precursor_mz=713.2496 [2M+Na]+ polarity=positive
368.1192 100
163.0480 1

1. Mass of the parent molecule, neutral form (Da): 345.1300
2. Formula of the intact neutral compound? C15H18F3N3O3
3. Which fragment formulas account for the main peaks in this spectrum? 368.1192 C15H18F3N3NaO3+
4. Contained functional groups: amide, methoxy, urea, benzene ring, trifluoromethyl
5. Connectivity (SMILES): COc1ccc(CNC(=O)NCC(=O)NC2CC2)c(C(F)(F)F)c1
6. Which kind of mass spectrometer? Bruker timsTOF Pro 2
7. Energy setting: 40 eV
8. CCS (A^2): 255.3
